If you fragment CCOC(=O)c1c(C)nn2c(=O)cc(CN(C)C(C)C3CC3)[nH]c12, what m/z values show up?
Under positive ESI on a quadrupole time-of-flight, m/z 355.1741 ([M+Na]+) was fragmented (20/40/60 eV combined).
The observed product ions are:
97.075 (3), 123.053 (2), 227.128 (3), 241.070 (59), 242.060 (3), 287.113 (30), 309.133 (57), 327.148 (4), 355.175 (100)
